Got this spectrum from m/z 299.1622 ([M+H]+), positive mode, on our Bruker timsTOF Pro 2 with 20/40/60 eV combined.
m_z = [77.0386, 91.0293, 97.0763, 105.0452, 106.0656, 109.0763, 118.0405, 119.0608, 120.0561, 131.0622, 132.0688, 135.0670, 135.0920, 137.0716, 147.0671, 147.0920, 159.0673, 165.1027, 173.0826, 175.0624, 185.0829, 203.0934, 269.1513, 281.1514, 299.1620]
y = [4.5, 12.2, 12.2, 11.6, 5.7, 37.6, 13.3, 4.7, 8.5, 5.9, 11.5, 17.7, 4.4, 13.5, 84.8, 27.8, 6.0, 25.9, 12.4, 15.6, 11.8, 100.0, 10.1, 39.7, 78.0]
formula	C15H18N6O
name	2-{[(2R,3S)-2-(1,3-dimethyl-1H-pyrazol-4-yl)oxolan-3-yl]amino}-6-methylpyrimidine-4-carbonitrile
smiles	Cc1cc(C#N)nc(NC2CCOC2c2cn(C)nc2C)n1
